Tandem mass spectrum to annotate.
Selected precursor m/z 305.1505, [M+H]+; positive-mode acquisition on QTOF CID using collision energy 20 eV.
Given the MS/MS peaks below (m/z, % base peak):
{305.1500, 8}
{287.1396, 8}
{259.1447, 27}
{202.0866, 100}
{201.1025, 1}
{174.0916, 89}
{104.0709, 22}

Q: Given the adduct [M+H]+, what is the neutral mass? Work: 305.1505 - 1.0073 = 304.1432 Da.
10 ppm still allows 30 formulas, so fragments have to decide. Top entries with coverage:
C8H22ClFN6O3 +2.1 ppm, 64%
C16H20N2O4 +3.0 ppm, 100%
C10H21N6O3P +6.4 ppm, 86%
C9H17FN8O3 +8.1 ppm, 86%
The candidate C16H20N2O4 wins on explained fragment intensity; error +3.0 ppm, RDBE 8.
Interpretation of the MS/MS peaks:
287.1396 C16H19N2O3+, loss of water (H2O)
259.1447 C15H19N2O2+, loss of formic acid (or H2O + CO) (CH2O2)
202.0866 C12H12NO2+, loss of C4H9NO2
174.0916 C11H12NO+, loss of C5H9NO3
104.0709 C4H10NO2+, loss of C12H11NO2
Pretty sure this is c1cc(N2CCCC2=O)ccc1CC(=O)NC(C)(C)C(=O)O - formula checks out as C16H20N2O4.
